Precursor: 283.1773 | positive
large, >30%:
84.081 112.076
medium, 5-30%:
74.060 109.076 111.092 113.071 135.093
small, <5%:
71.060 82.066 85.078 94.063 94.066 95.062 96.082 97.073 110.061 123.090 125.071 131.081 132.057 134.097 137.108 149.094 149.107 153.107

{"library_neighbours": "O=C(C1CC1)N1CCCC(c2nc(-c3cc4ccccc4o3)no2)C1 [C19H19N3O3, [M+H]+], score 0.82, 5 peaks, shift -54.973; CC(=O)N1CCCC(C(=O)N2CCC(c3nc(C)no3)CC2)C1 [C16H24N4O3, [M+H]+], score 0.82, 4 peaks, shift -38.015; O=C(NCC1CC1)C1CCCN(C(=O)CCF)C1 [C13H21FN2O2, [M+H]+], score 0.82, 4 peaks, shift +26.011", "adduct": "[M+H]+", "formula": "C13H22N4O3", "precursor_ion": "C13H23N4O3+", "smiles": "CNC(=O)NC1CN(C(=O)C2CCCN(C(C)=O)C2)C1", "name": "1-[1-(1-acetylpiperidine-3-carbonyl)azetidin-3-yl]-3-methylurea", "instrument": "Bruker timsTOF Pro 2", "collision_energy": "60 eV"}
